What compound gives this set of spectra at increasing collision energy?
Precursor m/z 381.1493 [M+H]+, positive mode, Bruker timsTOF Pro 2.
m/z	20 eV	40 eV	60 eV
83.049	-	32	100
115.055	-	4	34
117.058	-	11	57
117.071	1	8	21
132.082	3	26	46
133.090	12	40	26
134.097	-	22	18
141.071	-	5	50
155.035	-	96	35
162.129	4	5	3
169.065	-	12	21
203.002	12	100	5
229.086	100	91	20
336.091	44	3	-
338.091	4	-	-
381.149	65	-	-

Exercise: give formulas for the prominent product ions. 336.091 C16H18NO5S+, 203.002 C7H7O5S+, 134.097 C9H12N+, 133.090 C9H11N+, 132.082 C9H10N+, 117.071 C9H9+, 117.058 C8H7N+, 115.055 C9H7+
So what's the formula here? C18H24N2O5S
Structural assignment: COC(=O)c1cc(S(=O)(=O)NC(C)C(c2ccccc2)N(C)C)c(C)o1
